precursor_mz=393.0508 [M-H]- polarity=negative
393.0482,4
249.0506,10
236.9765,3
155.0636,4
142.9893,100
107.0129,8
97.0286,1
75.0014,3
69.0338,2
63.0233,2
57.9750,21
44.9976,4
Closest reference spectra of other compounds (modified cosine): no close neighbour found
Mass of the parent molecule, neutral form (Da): 394.0576
Empirical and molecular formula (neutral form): C18H19ClN2O2S2
Translate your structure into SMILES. CC1(C)CC2(CC(c3cccs3)c3cc(Cl)c(O)cc3O2)NC(=S)N1
MS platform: Orbitrap ID-X
Collision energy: NCE 20/30/60 merged
